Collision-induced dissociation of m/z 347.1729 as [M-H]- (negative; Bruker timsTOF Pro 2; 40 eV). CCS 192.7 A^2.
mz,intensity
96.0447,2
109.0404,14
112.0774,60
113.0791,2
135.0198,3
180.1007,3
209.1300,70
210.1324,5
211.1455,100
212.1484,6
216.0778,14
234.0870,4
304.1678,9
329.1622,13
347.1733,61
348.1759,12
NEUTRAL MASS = 348.1798
PRECURSOR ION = C17H23N4O4-
NEUTRAL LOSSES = H2O (water) to 329.1622, CHNO (isocyanic acid) to 304.1678
FORMULA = C17H24N4O4
RDBE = 8
SMILES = NC(=O)c1cc(C(=O)N2CCC(NC(=O)C3CCCC3)C(O)C2)c[nH]1
